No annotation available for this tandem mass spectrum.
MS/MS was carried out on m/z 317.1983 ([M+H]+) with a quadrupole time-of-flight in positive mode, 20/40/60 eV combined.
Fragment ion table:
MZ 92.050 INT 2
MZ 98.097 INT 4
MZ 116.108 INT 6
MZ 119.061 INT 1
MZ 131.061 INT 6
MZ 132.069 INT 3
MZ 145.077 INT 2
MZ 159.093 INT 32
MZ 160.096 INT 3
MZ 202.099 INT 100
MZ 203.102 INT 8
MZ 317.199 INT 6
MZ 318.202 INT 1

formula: C17H24N4O2
smiles: c1cccc2[nH]c(CCCNC(=O)N3CCC(C)(O)CC3)nc12
